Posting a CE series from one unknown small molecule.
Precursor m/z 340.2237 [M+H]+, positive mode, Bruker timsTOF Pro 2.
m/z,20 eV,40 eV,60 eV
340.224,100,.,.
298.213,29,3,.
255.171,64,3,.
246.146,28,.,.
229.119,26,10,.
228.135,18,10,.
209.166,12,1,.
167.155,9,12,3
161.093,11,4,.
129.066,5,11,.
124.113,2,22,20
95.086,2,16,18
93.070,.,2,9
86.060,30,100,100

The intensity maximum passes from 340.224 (C17H30N3O4+) at low energy to 86.060 (C4H8NO+) at high energy.
1. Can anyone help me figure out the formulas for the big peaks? 298.213 C15H28N3O3+; 255.171 C13H23N2O3+; 246.146 C10H20N3O4+; 229.119 C10H17N2O4+; 228.135 C10H18N3O3+; 209.166 C12H21N2O+; 167.155 C10H19N2+; 161.093 C6H13N2O3+
2. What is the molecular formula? C17H29N3O4
3. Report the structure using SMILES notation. COC(=O)CCNC(=O)CN1CCN(C(C)=O)C2(CCCCC2)C1
